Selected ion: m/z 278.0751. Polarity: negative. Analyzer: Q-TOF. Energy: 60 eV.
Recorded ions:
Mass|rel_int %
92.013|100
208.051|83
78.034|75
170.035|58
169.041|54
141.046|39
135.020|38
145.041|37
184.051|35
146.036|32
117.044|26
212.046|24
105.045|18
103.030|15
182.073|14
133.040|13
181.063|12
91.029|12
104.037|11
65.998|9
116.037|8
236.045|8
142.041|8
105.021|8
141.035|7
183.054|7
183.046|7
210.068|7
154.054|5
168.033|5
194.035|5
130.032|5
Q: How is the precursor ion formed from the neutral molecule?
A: [M-H]-
Q: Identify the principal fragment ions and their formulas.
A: 212.046 C11H6N3O2-; 208.051 C12H6N3O-; 184.051 C10H6N3O-; 135.020 C6H3N2O2-; 117.044 C7H5N2-; 105.045 C6H5N2-; 92.013 C5H2NO-; 78.034 C5H4N-
Q: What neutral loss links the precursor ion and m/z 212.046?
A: C2H4F2
Q: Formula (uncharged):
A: C13H11F2N3O2
Q: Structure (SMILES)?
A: O=C(Nc1cccc(OCC(F)F)n1)c1ccncc1
